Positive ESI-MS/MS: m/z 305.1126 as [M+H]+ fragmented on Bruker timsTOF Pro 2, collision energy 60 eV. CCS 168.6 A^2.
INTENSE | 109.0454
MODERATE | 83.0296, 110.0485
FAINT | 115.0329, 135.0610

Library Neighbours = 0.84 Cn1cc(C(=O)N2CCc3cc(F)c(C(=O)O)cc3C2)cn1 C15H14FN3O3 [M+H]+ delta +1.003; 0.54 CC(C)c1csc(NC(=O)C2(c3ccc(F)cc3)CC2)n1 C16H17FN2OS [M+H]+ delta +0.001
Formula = C16H17FN2OS
Diagnostic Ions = 109.0454 = fluorobenzyl
Smiles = Cc1csc(NC(=O)C2(c3ccccc3F)CCCC2)n1
